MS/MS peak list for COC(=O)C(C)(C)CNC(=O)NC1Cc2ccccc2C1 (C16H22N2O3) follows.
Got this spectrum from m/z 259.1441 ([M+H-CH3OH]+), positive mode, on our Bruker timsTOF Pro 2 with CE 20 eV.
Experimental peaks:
tall [30-100%]: 72.0819 [C4H10N+] 100.0757 [C5H10NO+] 117.0704 [C9H9+] 143.0817 [C6H11N2O2+] 231.1491 [C14H19N2O+] 259.1444 [C15H19N2O2+] | medium [5-30%]: 144.0778 | short [0-5%]: 126.0563 [C6H8NO2+] 189.0998
Collision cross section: 158.8
